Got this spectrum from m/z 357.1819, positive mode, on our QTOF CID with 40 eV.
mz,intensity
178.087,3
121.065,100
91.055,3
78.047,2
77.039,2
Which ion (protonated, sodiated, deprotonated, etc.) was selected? [M+H]+. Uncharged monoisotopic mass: 356.1736. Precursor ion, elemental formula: C20H25N2O4+. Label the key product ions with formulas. 178.087 C10H12NO2+; 121.065 C8H9O+. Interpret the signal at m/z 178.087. C10H12NO2+. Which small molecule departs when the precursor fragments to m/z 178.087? C10H13NO2. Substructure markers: 121.065 = methoxybenzyl; 91.055 = benzyl/tropylium; 77.039 = phenyl. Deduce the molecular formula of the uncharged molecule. C20H24N2O4. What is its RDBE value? 10. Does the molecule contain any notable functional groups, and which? amide; methoxy; tertiary amine; benzene ring. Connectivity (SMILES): c1cc2c(cc1NC(=O)CN(C)Cc1ccc(OC)cc1)OCCCO2.
